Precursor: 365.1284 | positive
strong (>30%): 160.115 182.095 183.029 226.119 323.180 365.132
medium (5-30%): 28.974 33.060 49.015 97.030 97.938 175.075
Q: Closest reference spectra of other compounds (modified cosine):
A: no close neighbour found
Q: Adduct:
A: [M+Na]+
Q: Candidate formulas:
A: C10H22N4O9 (+1.5 ppm), C19H22N2O2S (-3.0 ppm), C13H20FN6O2P (+6.5 ppm); 65 CHNOPSFCl formulas within 10 ppm
Q: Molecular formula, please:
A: C19H22N2O2S
Q: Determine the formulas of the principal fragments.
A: 226.119 C13H17NNaO+, 182.095 C11H13NNa+
Q: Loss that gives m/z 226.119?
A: C6H5NOS
Q: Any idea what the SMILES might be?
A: Cc1ccc(CN(C(=O)CS(=O)c2ccc(C)cn2)C2CC2)cc1
Q: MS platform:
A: Bruker timsTOF Pro 2
Q: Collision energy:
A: 20 eV
Q: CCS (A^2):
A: 181.1
